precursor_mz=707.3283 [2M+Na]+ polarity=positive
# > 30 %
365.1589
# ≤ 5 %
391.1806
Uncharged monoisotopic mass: 342.1692. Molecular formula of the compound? C18H22N4O3. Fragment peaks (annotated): 365.1589 C18H22N4NaO3+. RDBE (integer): 10. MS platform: Bruker timsTOF Pro 2. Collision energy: 20/40/60 eV combined. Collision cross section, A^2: 279.6.
